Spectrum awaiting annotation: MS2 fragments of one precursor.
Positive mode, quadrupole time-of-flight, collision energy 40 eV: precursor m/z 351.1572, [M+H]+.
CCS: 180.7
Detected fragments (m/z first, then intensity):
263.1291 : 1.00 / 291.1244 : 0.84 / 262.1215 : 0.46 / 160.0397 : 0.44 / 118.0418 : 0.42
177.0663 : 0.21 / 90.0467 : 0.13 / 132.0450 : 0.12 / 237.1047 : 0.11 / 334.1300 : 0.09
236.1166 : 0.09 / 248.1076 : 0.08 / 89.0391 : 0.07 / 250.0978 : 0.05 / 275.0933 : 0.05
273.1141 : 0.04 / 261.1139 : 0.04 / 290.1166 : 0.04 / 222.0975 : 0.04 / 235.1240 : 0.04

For [M+H]+ the neutral molecule weighs 351.1572 - 1.0073 = 350.1499.
Note: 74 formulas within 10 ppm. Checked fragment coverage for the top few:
C11H23F4N4O2P +1.3 ppm, 81%
C18H18N6O2 +2.3 ppm, 93%
C10H19F5N6O2 +2.7 ppm, 67%
C14H23FN2O7 +2.8 ppm, 65%
C10H22N8O4S +4.1 ppm, 78%
Fragments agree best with C18H18N6O2, which has 13 rings plus double bonds and a +2.3 ppm error.
Given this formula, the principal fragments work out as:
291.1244 C17H15N4O+, loss of CH4N2O
263.1291 C16H15N4+, loss of C2H4N2O2
177.0663 C9H9N2O2+, loss of C9H10N4
160.0397 C9H6NO2+, loss of C9H13N5
90.0467 C7H6+, loss of C11H13N6O2
Matched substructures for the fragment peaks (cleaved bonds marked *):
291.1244 *Cc1ccc(C(=O)Nc2cccc(-c3n[nH]c(C)n3)c2)cc1
177.0663 *C(=O)c1ccc(CNC(N)=O)cc1
160.0397 *C(=O)NCc1ccc(C(*)=O)cc1
90.0467 *Cc1ccc(*)cc1
Structure: Cc1nc(-c2cccc(NC(=O)c3ccc(CNC(N)=O)cc3)c2)n[nH]1 (C18H18N6O2).
